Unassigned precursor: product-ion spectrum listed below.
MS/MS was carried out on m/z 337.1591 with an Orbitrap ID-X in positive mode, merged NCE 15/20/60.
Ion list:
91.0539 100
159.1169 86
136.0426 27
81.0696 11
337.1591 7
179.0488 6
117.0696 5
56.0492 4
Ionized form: [M+H]+. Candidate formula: C17H24N2O3S. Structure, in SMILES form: c1ccccc1C(NC(=O)N1CCS(=O)(=O)CC1)C1CCCC1.
